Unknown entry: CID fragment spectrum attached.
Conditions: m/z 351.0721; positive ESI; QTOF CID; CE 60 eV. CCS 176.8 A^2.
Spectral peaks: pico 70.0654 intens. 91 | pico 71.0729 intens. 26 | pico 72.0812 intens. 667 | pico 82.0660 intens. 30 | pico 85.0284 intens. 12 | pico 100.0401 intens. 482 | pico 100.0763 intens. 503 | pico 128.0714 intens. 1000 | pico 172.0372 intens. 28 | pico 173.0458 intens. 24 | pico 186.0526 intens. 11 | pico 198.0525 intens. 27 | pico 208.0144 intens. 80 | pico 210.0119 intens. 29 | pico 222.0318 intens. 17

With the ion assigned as [M+H]+, the free molecule has mass 351.0721 - 1.0073 = 350.0648.
130 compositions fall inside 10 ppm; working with C14H14ClF3N2O3 (+0.9 ppm; RDBE 7).
Consistent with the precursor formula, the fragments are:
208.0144 C8H6ClF3N+, loss of C6H9NO3
128.0714 C6H10NO2+, loss of C8H5ClF3NO
100.0763 C5H10NO+, loss of C9H5ClF3NO2
100.0401 C4H6NO2+, loss of C10H9ClF3NO
72.0812 C4H10N+, loss of C10H5ClF3NO3
70.0654 C4H8N+, loss of C10H7ClF3NO3
Compound: N-[4-chloro-3-(trifluoromethyl)phenyl]-2-[methyl(2-oxooxolan-3-yl)amino]acetamide. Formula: C14H14ClF3N2O3. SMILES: CN(CC(=O)Nc1ccc(Cl)c(C(F)(F)F)c1)C1CCOC1=O.
